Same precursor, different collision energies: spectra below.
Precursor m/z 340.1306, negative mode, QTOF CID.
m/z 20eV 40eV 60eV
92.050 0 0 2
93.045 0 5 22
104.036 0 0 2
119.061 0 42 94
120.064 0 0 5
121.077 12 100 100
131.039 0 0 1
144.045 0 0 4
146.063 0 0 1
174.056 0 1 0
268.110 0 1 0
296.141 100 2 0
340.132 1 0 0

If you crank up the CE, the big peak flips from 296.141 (C17H18N3O2-) to 121.077 (C7H9N2-).
Precursor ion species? [M-H]-. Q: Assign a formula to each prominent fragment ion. 296.141 C17H18N3O2-, 121.077 C7H9N2-, 119.061 C7H7N2-, 93.045 C5H5N2-. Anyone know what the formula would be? C18H19N3O4. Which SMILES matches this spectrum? O=C(NC(C(=O)O)c1ccc2c(c1)CCO2)c1cnn2c1CCCC2.
